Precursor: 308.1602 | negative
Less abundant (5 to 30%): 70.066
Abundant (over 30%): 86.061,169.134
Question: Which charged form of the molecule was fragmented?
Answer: [M-H]-
Question: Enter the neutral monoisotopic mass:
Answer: 309.1664
Question: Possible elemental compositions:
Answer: C16H24FN3S (-0.1 ppm), C10H24ClN7O2 (-1.7 ppm), C13H22F3N3O2 (+3.4 ppm), C11H19N9O2 (+4.2 ppm), C15H23N3O4 (-4.5 ppm); 10 CHNOPSFCl formulas within 5 ppm
Question: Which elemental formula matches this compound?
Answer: C13H22F3N3O2
Question: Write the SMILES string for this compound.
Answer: CC(C)C(=O)N1CCCN(C(=O)NC(C)C(F)(F)F)CC1
Question: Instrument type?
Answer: Orbitrap ID-X
Question: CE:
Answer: 30% (normalized)
